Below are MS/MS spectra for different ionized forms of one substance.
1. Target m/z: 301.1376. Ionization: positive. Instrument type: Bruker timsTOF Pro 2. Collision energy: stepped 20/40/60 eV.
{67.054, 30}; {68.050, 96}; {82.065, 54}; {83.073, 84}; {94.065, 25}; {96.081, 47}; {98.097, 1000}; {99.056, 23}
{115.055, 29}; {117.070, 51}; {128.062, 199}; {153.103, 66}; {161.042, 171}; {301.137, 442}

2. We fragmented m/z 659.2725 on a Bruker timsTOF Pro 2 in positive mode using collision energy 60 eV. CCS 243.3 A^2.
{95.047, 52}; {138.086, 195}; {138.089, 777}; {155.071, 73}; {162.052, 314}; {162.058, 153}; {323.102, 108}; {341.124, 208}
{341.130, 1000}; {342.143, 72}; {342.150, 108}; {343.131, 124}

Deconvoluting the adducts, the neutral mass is 318.1409 from 301.1376 as [M+H-H2O]+; 318.1416 from 659.2725 as [2M+Na]+.
Chemical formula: C17H22N2O2S
Major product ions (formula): from the [M+H-H2O]+ precursor, 161.042 C10H9S+, 153.103 C8H13N2O+, 98.097 C6H12N+, 83.073 C5H9N+, 68.050 C4H6N+
Inferred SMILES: CN(CC(O)C1CC1)C(=O)NCCc1csc2ccccc12
